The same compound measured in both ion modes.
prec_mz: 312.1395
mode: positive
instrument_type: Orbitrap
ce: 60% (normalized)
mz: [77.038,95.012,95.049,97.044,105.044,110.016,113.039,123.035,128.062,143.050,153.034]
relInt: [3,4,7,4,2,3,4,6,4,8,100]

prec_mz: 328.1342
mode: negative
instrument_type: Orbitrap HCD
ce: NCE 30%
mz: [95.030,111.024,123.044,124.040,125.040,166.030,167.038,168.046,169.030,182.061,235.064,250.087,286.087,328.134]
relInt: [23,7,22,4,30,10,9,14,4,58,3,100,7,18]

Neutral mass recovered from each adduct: 329.1428 from 312.1395 as [M+H-H2O]+, 329.1415 from 328.1342 as [M-H]-.
Question: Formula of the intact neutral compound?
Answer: C19H20FNO3
Question: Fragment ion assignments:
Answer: from the [M-H]- precursor, 124.040 C6H6NO2-, 95.030 C6H4F-
Question: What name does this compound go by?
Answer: N-(2-cyclopropyl-2-hydroxy-2-phenylethyl)-3-fluoro-4-methoxybenzamide
Question: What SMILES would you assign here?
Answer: COc1ccc(C(=O)NCC(O)(c2ccccc2)C2CC2)cc1F
